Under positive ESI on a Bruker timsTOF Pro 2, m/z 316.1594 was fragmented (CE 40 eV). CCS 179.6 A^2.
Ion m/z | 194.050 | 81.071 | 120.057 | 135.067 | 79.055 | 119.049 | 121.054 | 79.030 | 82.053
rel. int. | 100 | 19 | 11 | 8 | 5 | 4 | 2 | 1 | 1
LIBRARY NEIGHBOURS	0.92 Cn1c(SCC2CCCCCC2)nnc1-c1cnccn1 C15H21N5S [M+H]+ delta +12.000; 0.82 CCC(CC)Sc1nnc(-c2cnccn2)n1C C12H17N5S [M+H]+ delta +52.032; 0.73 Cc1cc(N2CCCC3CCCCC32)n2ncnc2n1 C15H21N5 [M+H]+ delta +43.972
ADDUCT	[M+H]+
FORMULA	C16H21N5S
FRAGMENTS	194.050 C7H8N5S+, 81.071 C6H9+, 79.055 C6H7+
SMILES	Cn1c(SCC2CCC=CCCC2)nnc1-c1cnccn1
NAME	2-(5-{[(cyclooct-4-en-1-yl)methyl]sulfanyl}-4-methyl-4H-1,2,4-triazol-3-yl)pyrazine
